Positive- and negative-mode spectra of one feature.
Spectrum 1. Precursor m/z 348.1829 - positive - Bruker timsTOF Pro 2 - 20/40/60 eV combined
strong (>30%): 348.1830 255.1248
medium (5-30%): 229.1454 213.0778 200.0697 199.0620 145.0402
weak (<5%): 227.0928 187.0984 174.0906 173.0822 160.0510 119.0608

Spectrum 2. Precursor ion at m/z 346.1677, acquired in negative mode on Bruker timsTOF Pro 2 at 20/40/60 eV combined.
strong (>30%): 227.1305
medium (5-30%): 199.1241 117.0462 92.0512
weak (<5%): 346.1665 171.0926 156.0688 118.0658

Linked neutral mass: 347.1756 from 348.1829 as [M+H]+; 347.1750 from 346.1677 as [M-H]-
FORMULA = C20H21N5O
FRAGMENTS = from the [M+H]+ precursor, 255.1248 C14H15N4O+; 229.1454 C13H17N4+; 213.0778 C11H9N4O+; 200.0697 C10H8N4O+; 199.0620 C10H7N4O+
SMILES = O=C(Nc1ccccc1)Nc1ccc(-c2nnc3n2CCCCC3)cc1
